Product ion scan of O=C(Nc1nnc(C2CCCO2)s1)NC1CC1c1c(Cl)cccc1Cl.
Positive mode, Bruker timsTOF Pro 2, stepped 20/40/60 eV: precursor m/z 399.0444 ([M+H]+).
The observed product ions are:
71.0492	17 <C4H7O+>
102.0122	16 <C2H4N3S+>
172.0545	100 <C6H10N3OS+>
198.0337	8
202.0189	13 <C9H10Cl2N+>
399.0445	15 <C16H17Cl2N4O2S+>
CCS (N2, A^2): 188.9
